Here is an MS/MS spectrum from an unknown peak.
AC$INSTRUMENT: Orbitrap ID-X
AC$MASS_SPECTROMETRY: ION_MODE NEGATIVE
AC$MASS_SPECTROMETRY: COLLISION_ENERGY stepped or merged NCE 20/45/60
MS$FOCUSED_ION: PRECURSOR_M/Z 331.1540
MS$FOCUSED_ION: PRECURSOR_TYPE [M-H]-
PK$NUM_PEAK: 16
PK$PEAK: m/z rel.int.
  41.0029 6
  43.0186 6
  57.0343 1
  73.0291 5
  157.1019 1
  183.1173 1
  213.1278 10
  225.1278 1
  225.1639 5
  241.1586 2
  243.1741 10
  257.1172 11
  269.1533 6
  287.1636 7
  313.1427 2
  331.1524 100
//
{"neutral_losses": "CO2 (carbon dioxide) to 287.1636; C3H6O2 (C3H6O2 (methyl acetate or propionic acid)) to 257.1172", "formula": "C19H24O5", "name": "Gibberellin A4", "smiles": "C=C1CC23CC1CCC2C12CCC(O)C(C)(C(=O)O1)C2C3C(=O)O", "reported_from": "Pisum sativum, Pinus sylvestris, Pinus attenuata, Gibberella fujikuroi and 18 more"}
